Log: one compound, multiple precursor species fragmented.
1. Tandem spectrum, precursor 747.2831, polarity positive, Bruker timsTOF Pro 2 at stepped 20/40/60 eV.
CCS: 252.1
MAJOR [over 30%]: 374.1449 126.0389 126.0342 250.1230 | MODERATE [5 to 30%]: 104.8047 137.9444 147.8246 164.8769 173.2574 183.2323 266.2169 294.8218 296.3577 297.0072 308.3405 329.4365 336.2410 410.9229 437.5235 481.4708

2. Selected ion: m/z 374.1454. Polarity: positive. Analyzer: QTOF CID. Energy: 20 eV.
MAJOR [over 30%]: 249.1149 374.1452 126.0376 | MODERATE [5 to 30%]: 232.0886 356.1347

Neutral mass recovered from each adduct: 373.1379 from 747.2831 as [2M+H]+, 373.1381 from 374.1454 as [M+H]+.
{"formula": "C18H20FN5OS", "fragments": "from the [M+H]+ precursor, 356.1347 C18H19FN5S+, 249.1149 C12H14FN4O+, 232.0886 C12H11FN3O+, 126.0376 C6H8NS+", "smiles": "CCCc1nc(C(=O)NCCc2ncc(C)s2)nn1-c1ccccc1F", "name": "1-(2-fluorophenyl)-N-[2-(5-methyl-1,3-thiazol-2-yl)ethyl]-5-propyl-1H-1,2,4-triazole-3-carboxamide"}
